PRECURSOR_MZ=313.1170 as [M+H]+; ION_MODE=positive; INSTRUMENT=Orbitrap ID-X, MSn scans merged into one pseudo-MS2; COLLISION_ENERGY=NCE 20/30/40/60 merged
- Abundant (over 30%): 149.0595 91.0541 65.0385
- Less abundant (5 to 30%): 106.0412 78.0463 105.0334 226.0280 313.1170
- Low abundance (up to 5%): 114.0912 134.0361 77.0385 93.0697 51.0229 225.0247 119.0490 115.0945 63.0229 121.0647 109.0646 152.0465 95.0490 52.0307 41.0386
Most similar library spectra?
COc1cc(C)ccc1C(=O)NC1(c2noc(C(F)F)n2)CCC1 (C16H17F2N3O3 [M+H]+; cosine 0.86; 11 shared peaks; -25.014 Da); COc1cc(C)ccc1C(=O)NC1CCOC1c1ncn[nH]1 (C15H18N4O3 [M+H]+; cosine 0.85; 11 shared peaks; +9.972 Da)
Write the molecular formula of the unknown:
C17H16N2O4
The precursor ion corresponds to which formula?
C17H17N2O4+
Which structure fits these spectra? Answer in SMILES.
c12cc(NC(=O)c3cccc(C)c3OC)ccc1OCC(=O)N2
Q: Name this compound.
2-methoxy-3-methyl-N-(3-oxo-3,4-dihydro-2H-1,4-benzoxazin-6-yl)benzamide
